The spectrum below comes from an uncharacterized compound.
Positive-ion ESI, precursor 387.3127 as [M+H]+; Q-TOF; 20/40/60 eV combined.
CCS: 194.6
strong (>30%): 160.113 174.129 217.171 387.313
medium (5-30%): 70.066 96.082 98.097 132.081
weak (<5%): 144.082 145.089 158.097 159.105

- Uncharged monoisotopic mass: 386.3046
- formula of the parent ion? C23H39N4O+
- Which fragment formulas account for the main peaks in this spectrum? 217.171 C14H21N2+; 174.129 C12H16N+; 160.113 C11H14N+; 98.097 C6H12N+; 70.066 C4H8N+
- Can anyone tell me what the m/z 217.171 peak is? C14H21N2+
- Anyone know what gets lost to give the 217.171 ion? C9H18N2O
- Composition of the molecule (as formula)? C23H38N4O
- In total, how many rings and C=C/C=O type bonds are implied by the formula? 7
- Substructures: amide, tertiary amine, aniline nitrogen, benzene ring, piperidine
- Inferred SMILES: CCCNC(=O)C1CCCN(Cc2ccccc2N(C)C2CCN(C)CC2)C1
